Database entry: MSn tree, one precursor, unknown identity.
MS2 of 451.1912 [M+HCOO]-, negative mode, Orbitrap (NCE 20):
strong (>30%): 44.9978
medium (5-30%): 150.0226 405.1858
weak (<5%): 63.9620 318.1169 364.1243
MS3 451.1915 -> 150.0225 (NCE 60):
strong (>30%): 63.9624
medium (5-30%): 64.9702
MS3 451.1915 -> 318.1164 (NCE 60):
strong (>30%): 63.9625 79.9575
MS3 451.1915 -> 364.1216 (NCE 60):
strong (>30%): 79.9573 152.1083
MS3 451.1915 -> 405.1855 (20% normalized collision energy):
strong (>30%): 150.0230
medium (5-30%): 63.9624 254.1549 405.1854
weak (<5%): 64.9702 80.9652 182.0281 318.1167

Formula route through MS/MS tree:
C22H31N2O6S- -(C18H23NO3)-> C4H8NO3S-
C22H31N2O6S- -(C5H11NO3)-> C17H20NO3S-
C22H31N2O6S- -(CH2O2)-> C21H29N2O4S-
{"formula": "C21H30N2O4S", "smiles": "O=C(CC1CC2CCC1C2)NCc1ccccc1CS(=O)(=O)N1CCOCC1"}
